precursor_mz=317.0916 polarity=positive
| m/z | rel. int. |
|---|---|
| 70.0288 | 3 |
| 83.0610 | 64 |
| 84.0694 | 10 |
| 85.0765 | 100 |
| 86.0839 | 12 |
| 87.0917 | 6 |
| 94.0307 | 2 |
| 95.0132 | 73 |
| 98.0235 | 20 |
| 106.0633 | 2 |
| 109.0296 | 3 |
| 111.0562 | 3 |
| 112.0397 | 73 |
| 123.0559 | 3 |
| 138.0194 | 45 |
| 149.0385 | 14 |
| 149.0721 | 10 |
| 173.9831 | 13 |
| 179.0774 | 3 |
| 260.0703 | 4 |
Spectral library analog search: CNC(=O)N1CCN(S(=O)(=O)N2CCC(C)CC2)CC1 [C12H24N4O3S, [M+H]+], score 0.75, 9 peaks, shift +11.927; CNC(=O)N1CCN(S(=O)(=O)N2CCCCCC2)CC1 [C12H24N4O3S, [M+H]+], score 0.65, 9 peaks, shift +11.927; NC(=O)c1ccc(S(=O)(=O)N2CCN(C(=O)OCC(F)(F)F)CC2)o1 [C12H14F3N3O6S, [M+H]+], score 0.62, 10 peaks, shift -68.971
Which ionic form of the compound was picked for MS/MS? [M+H]+
Neutral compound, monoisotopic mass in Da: 316.0841
Neutral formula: C11H16N4O5S
Assigned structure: CNC(=O)N1CCN(S(=O)(=O)c2ccc(C(N)=O)o2)CC1
Which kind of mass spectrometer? Bruker timsTOF Pro 2
CE: 40 eV
Collision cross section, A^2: 161.7
